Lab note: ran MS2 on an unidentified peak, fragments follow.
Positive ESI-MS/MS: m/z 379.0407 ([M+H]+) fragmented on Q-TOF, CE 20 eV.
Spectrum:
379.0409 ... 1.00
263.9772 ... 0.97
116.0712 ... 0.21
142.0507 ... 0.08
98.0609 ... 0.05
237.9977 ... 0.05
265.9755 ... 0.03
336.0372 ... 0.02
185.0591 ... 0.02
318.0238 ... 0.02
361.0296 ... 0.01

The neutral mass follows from [M+H]+ as 379.0407 - 1.0073 = 378.0334 Da.
Allowing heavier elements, C15H15BrN4O3 fits at +1.8 ppm (RDBE 10).
Fragment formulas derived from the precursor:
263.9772 C10H7BrN3O+, loss of C5H9NO2
237.9977 C9H9BrN3+, loss of C6H7NO3
142.0507 C6H8NO3+, loss of C9H8BrN3
116.0712 C5H10NO2+, loss of C10H6BrN3O
98.0609 C5H8NO+, loss of C10H8BrN3O2
All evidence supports C15H15BrN4O3 with the connectivity O=C(O)C1CCN(C(=O)Nc2cnn(-c3ccccc3Br)c2)C1.
